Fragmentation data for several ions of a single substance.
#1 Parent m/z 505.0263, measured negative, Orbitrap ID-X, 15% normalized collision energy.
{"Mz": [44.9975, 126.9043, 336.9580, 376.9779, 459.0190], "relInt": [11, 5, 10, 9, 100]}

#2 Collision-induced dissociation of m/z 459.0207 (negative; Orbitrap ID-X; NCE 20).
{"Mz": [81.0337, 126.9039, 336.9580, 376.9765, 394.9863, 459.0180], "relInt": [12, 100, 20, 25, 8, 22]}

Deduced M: 460.0281 from 505.0263 as [M+HCOO]-; 460.0280 from 459.0207 as [M-H]-.
- Neutral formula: C20H17IN2O3
- Assigned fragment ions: from the [M-H]- precursor, 376.9765 C15H10IN2O2-, 336.9580 C13H8INO2-, 126.9039 I-, 81.0337 C5H5O-
- Structure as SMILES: COc1ccc(N2C(=O)c3cc(I)ccc3NC2c2ccc(C)o2)cc1
